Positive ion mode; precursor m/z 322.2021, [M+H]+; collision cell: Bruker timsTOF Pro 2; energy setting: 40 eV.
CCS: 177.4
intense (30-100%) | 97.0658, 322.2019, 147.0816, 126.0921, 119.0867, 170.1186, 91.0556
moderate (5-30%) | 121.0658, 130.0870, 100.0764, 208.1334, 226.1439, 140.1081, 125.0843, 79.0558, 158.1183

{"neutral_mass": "321.1940", "precursor_ion": "C18H28NO4+", "fragments": "147.0816 C10H11O+, 126.0921 C7H12NO+, 97.0658 C6H9O+", "diagnostic_ions": "100.0764 = methylene-morpholinium", "formula": "C18H27NO4", "rdbe": "6", "groups": "alcohol; tertiary amine; benzene ring; morpholine", "smiles": "Cc1ccccc1OCC(O)CN1CCOC2(CCOCC2)C1"}
